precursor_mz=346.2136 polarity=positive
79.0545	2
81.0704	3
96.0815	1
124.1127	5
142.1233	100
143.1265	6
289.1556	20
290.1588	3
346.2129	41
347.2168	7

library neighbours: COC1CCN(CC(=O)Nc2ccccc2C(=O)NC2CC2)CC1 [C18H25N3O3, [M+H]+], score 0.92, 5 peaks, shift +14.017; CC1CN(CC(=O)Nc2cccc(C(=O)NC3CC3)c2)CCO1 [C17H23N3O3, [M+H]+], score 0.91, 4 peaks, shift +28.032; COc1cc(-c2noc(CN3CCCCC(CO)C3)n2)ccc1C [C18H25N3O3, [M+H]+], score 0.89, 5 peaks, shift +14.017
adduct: [M+H]+
candidate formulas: C17H32NO4P (-1.7 ppm), C19H27N3O3 (+3.1 ppm), C16H31ClF3NO (+4.9 ppm), C16H31N3O3S (-6.6 ppm); 26 CHNOPSFCl formulas within 10 ppm
formula: C19H27N3O3
fragments: 289.1556 C16H21N2O3+; 142.1233 C8H16NO+; 124.1127 C8H14N+
smiles: O=C(CN1CCCC(CCO)C1)Nc1ccccc1C(=O)NC1CC1
instrument: Bruker timsTOF Pro 2
collision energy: 20/40/60 eV combined
ccs: 193.1
